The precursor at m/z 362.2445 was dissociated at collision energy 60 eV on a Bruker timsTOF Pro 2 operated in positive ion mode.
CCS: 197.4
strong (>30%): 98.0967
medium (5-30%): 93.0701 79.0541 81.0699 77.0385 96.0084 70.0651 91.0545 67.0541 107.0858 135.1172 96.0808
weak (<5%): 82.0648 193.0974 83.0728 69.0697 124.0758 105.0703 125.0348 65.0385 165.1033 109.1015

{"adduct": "[M+H]+", "formula": "C20H31N3O3", "groups": "amide; piperidine", "smiles": "CC1C(NC(=O)c2ccon2)CCCN1C(=O)CCCC1CCCCC1", "name": "N-[1-(4-cyclohexylbutanoyl)-2-methylpiperidin-3-yl]-1,2-oxazole-3-carboxamide"}
